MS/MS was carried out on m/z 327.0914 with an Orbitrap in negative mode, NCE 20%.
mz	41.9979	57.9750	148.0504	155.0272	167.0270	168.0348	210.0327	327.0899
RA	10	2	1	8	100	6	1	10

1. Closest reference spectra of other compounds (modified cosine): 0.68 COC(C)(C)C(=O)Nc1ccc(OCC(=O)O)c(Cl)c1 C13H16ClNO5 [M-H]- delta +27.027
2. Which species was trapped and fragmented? [M-H]-
3. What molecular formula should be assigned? C16H16N4O2S
4. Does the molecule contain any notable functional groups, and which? thioether; benzene ring; pyrimidine
5. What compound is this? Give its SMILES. Cc1ccc(-c2noc(CSc3nc(=O)c(C)c(C)[nH]3)n2)cc1
